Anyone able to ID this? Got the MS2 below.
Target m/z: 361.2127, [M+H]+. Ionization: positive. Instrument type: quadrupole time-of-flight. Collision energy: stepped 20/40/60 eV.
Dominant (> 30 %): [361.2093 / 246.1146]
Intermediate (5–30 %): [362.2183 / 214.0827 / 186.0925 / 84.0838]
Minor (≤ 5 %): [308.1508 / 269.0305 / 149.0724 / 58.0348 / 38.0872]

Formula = C20H28N2O4
Smiles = COC(=O)C1CCCN1C(=O)c1ccc(CN2CC(C)OC(C)C2)cc1
